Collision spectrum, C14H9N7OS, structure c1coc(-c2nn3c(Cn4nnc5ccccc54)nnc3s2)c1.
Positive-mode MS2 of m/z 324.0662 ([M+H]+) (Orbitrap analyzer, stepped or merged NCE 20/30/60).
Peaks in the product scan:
mass_to_charge <- c(56.9791, 83.9900, 107.0238, 108.0314, 110.9896, 119.0601, 144.0555, 145.0635, 188.0277, 193.0179, 203.0387, 205.0179, 206.0257, 215.0387, 296.0603, 324.0663)
I <- c(7, 97, 3, 41, 20, 14, 5, 8, 2, 6, 16, 100, 51, 4, 5, 13)
ion <- c(NA, NA, NA, NA, NA, NA, NA, NA, NA, "C7H5N4OS+", NA, "C8H5N4OS+", "C8H6N4OS+", NA, NA, "C14H10N7OS+")
